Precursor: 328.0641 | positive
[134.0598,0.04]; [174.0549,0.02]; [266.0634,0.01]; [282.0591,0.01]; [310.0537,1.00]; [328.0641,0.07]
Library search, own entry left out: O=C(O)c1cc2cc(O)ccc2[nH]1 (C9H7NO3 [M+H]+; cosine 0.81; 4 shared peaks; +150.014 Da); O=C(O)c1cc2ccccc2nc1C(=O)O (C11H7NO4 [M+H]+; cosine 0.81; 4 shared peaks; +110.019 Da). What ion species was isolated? [M+H]+. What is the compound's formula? C17H13NO4S. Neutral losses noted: H2O (water) to 310.0537. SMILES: Oc1c(Sc2ccccc2C(=O)O)c(=O)n(C)c2ccccc12. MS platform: Orbitrap ID-X. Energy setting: NCE 20.
